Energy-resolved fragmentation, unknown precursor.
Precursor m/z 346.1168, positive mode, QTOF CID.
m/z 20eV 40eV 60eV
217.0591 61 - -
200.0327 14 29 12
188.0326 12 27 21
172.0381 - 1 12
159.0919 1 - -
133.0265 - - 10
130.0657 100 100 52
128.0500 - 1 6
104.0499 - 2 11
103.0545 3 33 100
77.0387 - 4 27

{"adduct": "[M+H]+", "fragments": "217.0591 C9H8F3N2O+; 200.0327 C9H5F3NO+; 188.0326 C8H5F3NO+; 172.0381 C8H5F3N+; 104.0499 C7H6N+; 103.0545 C8H7+; 77.0387 C6H5+", "formula": "C18H14F3N3O", "smiles": "CC(NCc1nc2cc(C(F)(F)F)ccc2o1)c1ccc(C#N)cc1"}
